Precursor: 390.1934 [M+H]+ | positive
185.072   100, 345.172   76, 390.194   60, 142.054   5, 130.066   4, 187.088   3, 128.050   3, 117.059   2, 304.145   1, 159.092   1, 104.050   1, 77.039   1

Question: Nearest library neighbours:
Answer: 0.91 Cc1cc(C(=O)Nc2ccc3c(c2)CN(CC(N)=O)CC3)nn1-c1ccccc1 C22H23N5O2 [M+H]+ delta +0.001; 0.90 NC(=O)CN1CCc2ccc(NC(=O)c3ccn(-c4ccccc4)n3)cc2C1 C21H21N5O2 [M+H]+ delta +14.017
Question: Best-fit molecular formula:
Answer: C22H23N5O2
Question: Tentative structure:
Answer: Cc1cn(-c2ccccc2)nc1C(=O)Nc1ccc2c(c1)CN(CC(N)=O)CC2
Question: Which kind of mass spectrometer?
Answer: Bruker timsTOF Pro 2
Question: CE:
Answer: 20/40/60 eV combined
Question: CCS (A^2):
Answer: 211.4
